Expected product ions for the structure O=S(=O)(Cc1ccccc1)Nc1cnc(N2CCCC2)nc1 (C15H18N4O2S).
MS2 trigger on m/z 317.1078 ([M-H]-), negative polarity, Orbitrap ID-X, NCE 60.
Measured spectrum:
44.9976 <1.000>, 161.0822 <0.496>, 63.9619 <0.293> [O2S-], 162.0905 <0.235> [C8H10N4-]
